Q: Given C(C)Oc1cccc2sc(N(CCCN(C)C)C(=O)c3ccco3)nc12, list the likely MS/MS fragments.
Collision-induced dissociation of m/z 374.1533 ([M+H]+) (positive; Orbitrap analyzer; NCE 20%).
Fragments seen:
84.0806:2 86.0962:23 170.1176:37 235.0902:5 329.0951:100 374.1530:96
